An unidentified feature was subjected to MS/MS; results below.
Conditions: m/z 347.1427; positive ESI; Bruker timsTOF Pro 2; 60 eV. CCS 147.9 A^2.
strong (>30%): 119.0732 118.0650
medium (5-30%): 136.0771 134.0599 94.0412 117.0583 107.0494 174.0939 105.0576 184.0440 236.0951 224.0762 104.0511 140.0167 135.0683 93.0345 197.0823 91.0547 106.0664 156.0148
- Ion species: [M+H]+
- Which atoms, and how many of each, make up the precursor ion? C18H23N2O3S+
- Calculated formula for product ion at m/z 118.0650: C8H8N+
- State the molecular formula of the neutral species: C18H22N2O3S
- What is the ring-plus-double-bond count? 9
- List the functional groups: sulfone; phenol; aniline nitrogen; benzene ring; piperazine
- In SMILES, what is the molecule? c1cc(N2CCN(c3ccc(O)cc3)CC2)ccc1S(=O)(=O)CC
